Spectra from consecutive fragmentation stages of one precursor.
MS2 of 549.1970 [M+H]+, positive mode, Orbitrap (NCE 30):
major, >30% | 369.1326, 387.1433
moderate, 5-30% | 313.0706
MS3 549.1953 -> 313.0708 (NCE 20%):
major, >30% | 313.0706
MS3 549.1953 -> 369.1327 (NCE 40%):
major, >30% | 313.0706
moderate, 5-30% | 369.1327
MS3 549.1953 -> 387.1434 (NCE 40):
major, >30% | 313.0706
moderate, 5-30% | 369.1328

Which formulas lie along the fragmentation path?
C27H33O12+ -(C10H20O6)-> C17H13O6+
C27H33O12+ -(C6H12O6)-> C21H21O6+
C27H33O12+ -(C6H10O5)-> C21H23O7+
FORMULA	C27H32O12
CLASS	Phenylpropanoids and polyketides / Flavonoids
SMILES	COc1ccc(-c2oc3c(CCC(C)(C)O)c(OC4OC(CO)C(O)C(O)C4O)cc(O)c3c(=O)c2O)cc1
NAME	Maohuoside A
